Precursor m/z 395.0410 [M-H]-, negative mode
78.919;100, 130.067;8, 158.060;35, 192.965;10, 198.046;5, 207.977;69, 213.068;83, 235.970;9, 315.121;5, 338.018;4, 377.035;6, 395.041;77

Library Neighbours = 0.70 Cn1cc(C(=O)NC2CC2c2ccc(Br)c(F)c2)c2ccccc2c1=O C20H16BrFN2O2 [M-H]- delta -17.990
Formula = C20H17BrN2O2
Fragments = 235.970 C10H7BrNO-; 213.068 C12H9N2O2-; 207.977 C9H7BrN-; 192.965 C9H6Br-; 158.060 C10H8NO-; 130.067 C9H8N-; 78.919 Br-
Diagnostic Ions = 78.919 = bromide
Smiles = O=c1c2ccccc2c(C(=O)NC2CC2c2ccccc2Br)cn1C
Name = N-[(1R,2S)-2-(2-bromophenyl)cyclopropyl]-2-methyl-1-oxo-1,2-dihydroisoquinoline-4-carboxamide
Instrument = Bruker timsTOF Pro 2
Collision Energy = 20/40/60 eV combined
Ccs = 200.0
